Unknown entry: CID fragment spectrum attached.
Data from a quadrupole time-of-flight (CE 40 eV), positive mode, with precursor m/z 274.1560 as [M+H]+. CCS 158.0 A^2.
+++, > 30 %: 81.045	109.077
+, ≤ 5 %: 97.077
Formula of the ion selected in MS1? C15H20N3O2+
Assigned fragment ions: 109.077 C6H9N2+, 97.077 C5H9N2+, 81.045 C4H5N2+
Neutral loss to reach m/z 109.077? C9H11NO2
Provide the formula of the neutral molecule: C15H19N3O2
Identify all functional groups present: secondary amine, benzene ring, imidazole
Output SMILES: C(C)n1ccnc1CNCC1COc2ccccc2O1
